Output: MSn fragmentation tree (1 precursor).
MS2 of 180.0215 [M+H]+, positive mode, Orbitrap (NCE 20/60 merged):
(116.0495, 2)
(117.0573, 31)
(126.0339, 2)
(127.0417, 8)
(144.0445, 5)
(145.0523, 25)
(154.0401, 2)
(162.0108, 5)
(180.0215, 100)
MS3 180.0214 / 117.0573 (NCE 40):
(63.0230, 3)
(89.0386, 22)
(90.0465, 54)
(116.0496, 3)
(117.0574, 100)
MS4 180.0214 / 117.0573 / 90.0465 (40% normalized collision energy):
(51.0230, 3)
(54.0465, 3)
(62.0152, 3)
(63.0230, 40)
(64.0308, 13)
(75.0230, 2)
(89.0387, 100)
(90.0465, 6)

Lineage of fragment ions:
C9H7ClNO+, minus CClO gives C8H7N+, minus CHN gives C7H6+
FORMULA	C9H6ClNO
CLASS	Organoheterocyclic compounds > Quinolines and derivatives > Haloquinolines
SMILES	Oc1ccc(Cl)c2cccnc12
NAME	5-CHLORO-8-HYDROXYQUINOLINE
